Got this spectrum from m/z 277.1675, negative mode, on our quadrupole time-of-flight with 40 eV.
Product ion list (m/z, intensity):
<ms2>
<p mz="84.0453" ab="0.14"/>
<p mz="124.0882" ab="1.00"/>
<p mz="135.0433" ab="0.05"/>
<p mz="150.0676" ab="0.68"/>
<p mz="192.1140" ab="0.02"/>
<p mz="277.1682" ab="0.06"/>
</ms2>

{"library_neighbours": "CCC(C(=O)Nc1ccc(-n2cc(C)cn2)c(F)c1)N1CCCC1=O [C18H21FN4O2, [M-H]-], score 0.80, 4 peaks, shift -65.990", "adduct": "[M-H]-", "neutral_mass": "278.1743", "formula": "C14H22N4O2", "fragments": "150.0676 C7H8N3O-, 135.0433 C8H7O2-, 124.0882 C6H10N3-, 84.0453 C4H6NO-", "smiles": "C1CC(=O)N(C(CC)C(=O)Nc2n[nH]c(CC)c2C)C1"}
